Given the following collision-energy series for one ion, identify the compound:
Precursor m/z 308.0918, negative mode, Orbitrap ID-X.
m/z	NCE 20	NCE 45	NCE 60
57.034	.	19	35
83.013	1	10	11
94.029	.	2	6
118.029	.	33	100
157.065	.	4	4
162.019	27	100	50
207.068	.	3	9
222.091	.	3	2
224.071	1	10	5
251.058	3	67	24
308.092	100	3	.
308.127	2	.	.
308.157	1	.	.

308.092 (C18H14NO4-) is most intense at low collision energy but is overtaken by 118.029 (C7H4NO-) at high collision energy.
Ion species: [M-H]-
Based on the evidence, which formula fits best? C18H15NO4
Structural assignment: CC(=O)CC(c1ccccc1)c1c(O)c2ncccc2oc1=O
